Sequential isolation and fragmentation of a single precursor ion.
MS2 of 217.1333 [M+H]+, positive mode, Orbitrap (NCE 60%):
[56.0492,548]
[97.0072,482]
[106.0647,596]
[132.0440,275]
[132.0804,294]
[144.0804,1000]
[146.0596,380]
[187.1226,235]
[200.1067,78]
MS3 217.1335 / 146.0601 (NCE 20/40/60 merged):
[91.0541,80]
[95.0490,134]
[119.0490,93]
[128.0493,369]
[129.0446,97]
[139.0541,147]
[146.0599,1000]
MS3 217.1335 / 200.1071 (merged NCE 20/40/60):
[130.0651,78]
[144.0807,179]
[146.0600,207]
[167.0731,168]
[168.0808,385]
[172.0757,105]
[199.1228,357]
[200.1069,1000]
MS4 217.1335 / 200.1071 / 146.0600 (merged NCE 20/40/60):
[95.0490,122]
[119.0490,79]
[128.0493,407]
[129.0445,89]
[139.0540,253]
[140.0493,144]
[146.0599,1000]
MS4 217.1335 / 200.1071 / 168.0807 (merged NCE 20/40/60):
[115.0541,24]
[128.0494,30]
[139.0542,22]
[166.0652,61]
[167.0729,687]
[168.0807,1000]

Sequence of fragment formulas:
C13H17N2O+, minus C4H9N gives C9H8NO+
C13H17N2O+, minus H3N gives C13H14NO+, minus C4H6 gives C9H8NO+
C13H17N2O+, minus H3N gives C13H14NO+, minus CH4O gives C12H10N+
Question: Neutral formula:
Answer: C13H16N2O
Question: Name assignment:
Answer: 1'H-Spiro[piperidine-4,3'-quinolin]-2'(4'H)-one
Question: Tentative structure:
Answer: O=C1Nc2ccccc2CC12CCNCC2
